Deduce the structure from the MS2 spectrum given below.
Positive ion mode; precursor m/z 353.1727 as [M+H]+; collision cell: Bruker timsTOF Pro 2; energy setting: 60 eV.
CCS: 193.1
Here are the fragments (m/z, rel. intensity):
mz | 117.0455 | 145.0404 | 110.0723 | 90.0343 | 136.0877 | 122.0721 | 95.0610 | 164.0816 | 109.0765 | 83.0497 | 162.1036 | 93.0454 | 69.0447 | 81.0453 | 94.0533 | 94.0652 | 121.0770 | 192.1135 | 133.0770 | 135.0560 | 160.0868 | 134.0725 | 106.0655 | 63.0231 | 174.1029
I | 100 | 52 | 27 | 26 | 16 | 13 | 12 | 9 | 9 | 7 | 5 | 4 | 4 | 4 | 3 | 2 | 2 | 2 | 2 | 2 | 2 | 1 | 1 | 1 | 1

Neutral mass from [M+H]+: 353.1727 - 1.0073 = 352.1654 Da.
Entry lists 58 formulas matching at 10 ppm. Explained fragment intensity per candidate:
C18H20N6O2 +1.8 ppm, 100%
C13H21ClN10 +4.3 ppm, 100%
C17H24N2O6 +5.6 ppm, 100%
Fragment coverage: C18H20N6O2 equals C13H21ClN10. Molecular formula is C18H20N6O2 (+1.8 ppm, RDBE 12).
Explained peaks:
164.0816 C8H10N3O+, loss of C10H11N3O
162.1036 C9H12N3+, loss of C9H9N3O2
145.0404 C8H5N2O+, loss of C10H16N4O
136.0877 C7H10N3+, loss of C11H11N3O2
122.0721 C6H8N3+, loss of C12H13N3O2
117.0455 C7H5N2+, loss of C11H16N4O2
110.0723 C5H8N3+, loss of C13H13N3O2
95.0610 C5H7N2+, loss of C13H14N4O2
83.0497 C5H7O+, loss of C13H14N6O
Possible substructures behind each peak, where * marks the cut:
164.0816 *COCC(*)Nc1ccnc(C)n1
145.0404 *C(=O)c1ccn2cncc2c1
136.0877 *CC(*)Nc1ccnc(C)n1
122.0721 *C(*)Nc1ccnc(C)n1
Note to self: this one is n1cc2cc(C(=O)NC3CCOCC3Nc3ccnc(C)n3)ccn2c1, C18H20N6O2.
